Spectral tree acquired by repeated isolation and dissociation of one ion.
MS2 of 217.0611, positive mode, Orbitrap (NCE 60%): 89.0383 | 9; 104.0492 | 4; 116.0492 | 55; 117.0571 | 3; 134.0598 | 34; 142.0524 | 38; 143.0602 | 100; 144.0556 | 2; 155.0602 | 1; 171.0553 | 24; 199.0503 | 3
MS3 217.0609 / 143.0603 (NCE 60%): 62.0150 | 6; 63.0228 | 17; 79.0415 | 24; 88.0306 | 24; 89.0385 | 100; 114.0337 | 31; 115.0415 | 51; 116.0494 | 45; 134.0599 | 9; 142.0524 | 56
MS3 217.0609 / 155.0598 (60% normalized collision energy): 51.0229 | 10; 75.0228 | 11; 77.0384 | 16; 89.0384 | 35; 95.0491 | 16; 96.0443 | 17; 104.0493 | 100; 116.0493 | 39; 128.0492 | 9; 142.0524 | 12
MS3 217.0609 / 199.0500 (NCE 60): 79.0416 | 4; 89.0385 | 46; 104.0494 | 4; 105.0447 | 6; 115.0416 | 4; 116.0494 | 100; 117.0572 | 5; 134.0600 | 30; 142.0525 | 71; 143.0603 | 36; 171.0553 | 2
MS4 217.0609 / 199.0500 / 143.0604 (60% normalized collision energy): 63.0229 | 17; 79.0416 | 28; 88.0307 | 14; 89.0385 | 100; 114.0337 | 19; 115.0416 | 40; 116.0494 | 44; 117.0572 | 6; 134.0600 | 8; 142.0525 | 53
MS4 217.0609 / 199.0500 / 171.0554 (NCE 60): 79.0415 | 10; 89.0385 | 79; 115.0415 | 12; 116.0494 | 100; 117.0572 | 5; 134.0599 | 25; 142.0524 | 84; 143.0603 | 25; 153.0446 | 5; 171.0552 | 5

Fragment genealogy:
C11H9N2O3+, minus C2H2O3 gives C9H7N2+
C11H9N2O3+, minus CH2O3 gives C10H7N2+
C11H9N2O3+, minus H2O gives C11H7N2O2+, minus C2O2 gives C9H7N2+
C11H9N2O3+, minus H2O gives C11H7N2O2+, minus CO gives C10H7N2O+
{"adduct": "[M+H]+", "formula": "C11H8N2O3", "smiles": "O=C(O)c1ccc(-c2cccnc2)[nH]c1=O"}
